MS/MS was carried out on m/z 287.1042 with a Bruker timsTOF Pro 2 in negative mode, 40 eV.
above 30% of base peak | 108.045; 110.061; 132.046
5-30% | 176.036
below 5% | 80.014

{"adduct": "[M-H]-", "candidate_formulas": "C15H16N2O4 (+1.6 ppm), C11H20F3O3P (+4.4 ppm), C10H16F4N2O3 (+6.1 ppm), C9H18F2N2O6 (-6.3 ppm), C14H19F2O2P (+8.3 ppm); 38 CHNOPSFCl formulas within 10 ppm", "formula": "C15H16N2O4", "fragments": "176.036 C9H6NO3-; 132.046 C8H6NO-; 110.061 C6H8NO-; 108.045 C6H6NO-; 80.014 C4H2NO-", "groups": "carboxylic acid; amide; nitrile; benzene ring", "smiles": "Cc1ccc(C(=O)O)cc1NC(=O)C1(C#N)CCOCC1"}
